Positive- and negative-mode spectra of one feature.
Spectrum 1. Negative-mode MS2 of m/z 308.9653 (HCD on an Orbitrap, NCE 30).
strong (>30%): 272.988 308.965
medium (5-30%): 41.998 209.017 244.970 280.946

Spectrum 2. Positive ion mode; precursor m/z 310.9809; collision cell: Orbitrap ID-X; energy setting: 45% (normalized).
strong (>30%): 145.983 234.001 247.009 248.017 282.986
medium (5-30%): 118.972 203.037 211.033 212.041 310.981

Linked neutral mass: 309.9726 from 308.9653 as [M-H]-; 309.9736 from 310.9809 as [M+H]+
{"formula": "C13H8Cl2N2OS", "fragments": "from the [M+H]+ precursor, 282.986 C12H9Cl2N2S+, 248.017 C12H9ClN2S+, 247.009 C12H8ClN2S+, 234.001 C11H7ClN2S+, 145.983 C5H5ClNS+", "smiles": "c1(Cl)ccccc1C1=NCC(=O)Nc2sc(Cl)cc21"}
